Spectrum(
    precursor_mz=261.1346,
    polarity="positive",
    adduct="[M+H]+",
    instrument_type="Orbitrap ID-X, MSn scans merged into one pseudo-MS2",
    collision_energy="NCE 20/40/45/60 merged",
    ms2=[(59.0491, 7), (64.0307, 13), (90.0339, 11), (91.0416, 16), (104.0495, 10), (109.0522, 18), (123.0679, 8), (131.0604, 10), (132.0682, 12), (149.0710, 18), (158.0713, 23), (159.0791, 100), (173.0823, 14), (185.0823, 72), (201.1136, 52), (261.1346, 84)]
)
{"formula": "C13H16N4O2", "groups": "amide; methoxy; pyridine; imidazole", "smiles": "COC(C)C(=O)NCc1ccnc(-n2ccnc2)c1"}
